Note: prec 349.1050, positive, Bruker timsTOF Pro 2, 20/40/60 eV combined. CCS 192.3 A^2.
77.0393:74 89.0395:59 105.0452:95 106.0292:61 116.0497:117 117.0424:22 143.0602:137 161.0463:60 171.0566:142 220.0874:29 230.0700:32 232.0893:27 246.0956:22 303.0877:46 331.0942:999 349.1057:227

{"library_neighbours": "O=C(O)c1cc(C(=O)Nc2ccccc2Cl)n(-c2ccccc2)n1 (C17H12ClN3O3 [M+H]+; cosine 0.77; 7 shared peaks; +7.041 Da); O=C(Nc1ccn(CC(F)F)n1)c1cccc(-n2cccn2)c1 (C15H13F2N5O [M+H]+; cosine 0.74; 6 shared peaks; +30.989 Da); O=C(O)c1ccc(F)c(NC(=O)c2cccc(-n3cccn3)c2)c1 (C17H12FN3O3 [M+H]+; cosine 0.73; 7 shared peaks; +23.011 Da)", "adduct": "[M+H]+", "candidate_formulas": "C15H21ClO7 (+0.4 ppm), C17H17F5S (+1.8 ppm), C17H12N6O3 (+1.8 ppm); 108 CHNOPSFCl formulas within 10 ppm", "formula": "C17H12N6O3", "smiles": "O=C(O)c1cc(C(=O)Nc2ccc3[nH]nnc3c2)n(-c2ccccc2)n1"}
